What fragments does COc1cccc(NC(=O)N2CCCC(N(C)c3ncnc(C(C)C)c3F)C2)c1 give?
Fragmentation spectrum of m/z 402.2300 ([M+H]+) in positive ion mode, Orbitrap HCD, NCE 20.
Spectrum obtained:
[84.0806, 27%][C5H10N+]  [170.1088, 34%][C8H13FN3+]  [233.1284, 10%][C13H17N2O2+]  [253.1823, 87%][C13H22FN4+]  [279.1617, 31%][C14H20FN4O+]  [402.2298, 100%][C21H29FN5O2+]
